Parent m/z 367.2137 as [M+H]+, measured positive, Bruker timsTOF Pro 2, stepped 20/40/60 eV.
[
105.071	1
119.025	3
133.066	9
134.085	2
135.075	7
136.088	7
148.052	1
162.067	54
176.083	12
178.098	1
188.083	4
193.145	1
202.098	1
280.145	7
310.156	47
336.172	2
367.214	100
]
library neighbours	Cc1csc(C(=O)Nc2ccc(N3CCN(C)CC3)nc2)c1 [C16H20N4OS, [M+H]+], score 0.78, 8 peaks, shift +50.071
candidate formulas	C15H32Cl2N6 (-0.3 ppm), C21H26N4O2 (+2.3 ppm), C16H32FN2O4P (-5.3 ppm), C14H23FN10O (+6.5 ppm), C14H31N4O5P (+8.8 ppm); 40 CHNOPSFCl formulas within 10 ppm
formula	C21H26N4O2
fragments	310.156 C18H20N3O2+, 280.145 C17H18N3O+, 188.083 C10H10N3O+, 176.083 C9H10N3O+, 162.067 C8H8N3O+, 136.088 C7H10N3+, 133.066 C9H9O+
smiles	CN1CCN(c2ccc(NC(=O)CC3OCCc4ccccc43)cn2)CC1
